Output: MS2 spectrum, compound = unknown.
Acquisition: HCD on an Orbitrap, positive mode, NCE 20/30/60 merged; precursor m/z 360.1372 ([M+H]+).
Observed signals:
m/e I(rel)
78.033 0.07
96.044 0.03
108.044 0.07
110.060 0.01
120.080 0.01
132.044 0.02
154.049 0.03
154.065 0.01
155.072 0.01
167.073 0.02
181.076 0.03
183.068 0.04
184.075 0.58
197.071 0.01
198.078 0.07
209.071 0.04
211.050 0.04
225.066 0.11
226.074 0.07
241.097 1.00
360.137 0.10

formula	C18H21N3O3S
smiles	COc1cccnc1C(=O)Nc1cccc(CN=S2(=O)CCCC2)c1
